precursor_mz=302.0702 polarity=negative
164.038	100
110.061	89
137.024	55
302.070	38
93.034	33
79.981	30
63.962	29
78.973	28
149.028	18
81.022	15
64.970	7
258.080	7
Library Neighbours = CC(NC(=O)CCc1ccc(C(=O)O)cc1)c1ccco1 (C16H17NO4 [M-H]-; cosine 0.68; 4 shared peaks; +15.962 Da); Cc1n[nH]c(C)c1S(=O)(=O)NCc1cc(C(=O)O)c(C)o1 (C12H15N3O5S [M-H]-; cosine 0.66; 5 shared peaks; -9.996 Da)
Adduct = [M-H]-
Formula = C12H17NO6S
Smiles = C(C1CCCO1)S(=O)(=O)NCc1cc(C(=O)O)c(C)o1
Instrument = Orbitrap ID-X
Collision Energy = stepped or merged NCE 20/30/60
